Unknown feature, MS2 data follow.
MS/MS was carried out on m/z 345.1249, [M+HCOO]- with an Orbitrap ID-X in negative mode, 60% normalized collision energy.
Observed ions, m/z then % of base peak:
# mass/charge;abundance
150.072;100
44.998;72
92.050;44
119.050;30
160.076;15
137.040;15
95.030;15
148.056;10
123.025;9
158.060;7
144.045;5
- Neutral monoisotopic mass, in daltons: 300.1274
- Composition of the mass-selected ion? C18H18FN2O4-
- Formula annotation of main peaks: 160.076 C10H10NO-, 158.060 C10H8NO-, 150.072 C9H9FN-, 148.056 C9H7FN-, 123.025 C7H4FO-, 119.050 C8H7O-, 95.030 C6H4F-, 92.050 C6H6N-
- Peak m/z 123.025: C7H4FO-
- Loss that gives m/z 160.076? C8H8FNO3
- Deduce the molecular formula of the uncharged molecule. C17H17FN2O2
- Equivalents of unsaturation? 10
- List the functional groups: urea, benzene ring, morpholine, aryl fluoride
- What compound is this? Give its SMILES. c1cc(F)ccc1C1CN(C(=O)Nc2ccccc2)CCO1
